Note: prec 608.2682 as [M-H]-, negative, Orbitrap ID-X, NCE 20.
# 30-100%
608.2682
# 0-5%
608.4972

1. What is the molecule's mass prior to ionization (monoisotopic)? 609.2774
2. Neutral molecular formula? C35H39N5O3S
